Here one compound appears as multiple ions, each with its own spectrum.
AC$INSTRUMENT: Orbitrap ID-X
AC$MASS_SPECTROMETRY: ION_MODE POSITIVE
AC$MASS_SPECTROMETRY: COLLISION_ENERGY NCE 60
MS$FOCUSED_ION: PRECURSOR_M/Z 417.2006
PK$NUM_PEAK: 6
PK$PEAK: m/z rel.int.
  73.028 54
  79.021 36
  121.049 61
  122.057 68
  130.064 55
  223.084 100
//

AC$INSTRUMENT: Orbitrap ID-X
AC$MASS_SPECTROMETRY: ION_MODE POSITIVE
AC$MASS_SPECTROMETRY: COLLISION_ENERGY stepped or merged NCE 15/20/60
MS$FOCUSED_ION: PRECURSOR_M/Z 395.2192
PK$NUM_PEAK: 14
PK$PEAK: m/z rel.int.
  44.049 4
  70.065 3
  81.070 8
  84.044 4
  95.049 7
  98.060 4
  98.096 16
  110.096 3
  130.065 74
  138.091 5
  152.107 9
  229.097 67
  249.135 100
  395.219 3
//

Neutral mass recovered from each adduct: 394.2114 from 417.2006 as [M+Na]+; 394.2119 from 395.2192 as [M+H]+.
FORMULA: C21H26N6O2
FRAGMENTS: from the [M+H]+ precursor, 249.135 C12H17N4O2+, 229.097 C13H13N2O2+, 152.107 C9H14NO+, 130.065 C9H8N+, 98.096 C6H12N+
SMILES: n1ccn(CC2CCCN(C(=O)CCC(=O)N3CCC(c4ccccc4)=N3)C2)n1
